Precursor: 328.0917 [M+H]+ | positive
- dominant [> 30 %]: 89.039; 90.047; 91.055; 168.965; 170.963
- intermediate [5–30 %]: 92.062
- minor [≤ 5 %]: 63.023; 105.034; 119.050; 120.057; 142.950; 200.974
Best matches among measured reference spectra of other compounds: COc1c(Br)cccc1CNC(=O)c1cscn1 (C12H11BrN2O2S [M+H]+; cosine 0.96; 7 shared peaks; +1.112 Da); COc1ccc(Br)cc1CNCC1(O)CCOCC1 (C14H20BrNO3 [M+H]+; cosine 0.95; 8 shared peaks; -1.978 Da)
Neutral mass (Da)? 327.0834
Determine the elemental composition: C15H22BrNO2
MS2 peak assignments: 91.055 C7H7+, 90.047 C7H6+, 89.039 C7H5+
Identify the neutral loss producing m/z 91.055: C8H16BrNO2
Substructure-indicative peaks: 91.055 = benzyl/tropylium
Output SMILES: COc1c(Br)cccc1CNC(C)C1CCOCC1
Assigned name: [(3-bromo-2-methoxyphenyl)methyl][1-(oxan-4-yl)ethyl]amine
Instrument: Bruker timsTOF Pro 2
CE: 60 eV
CCS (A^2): 166.4
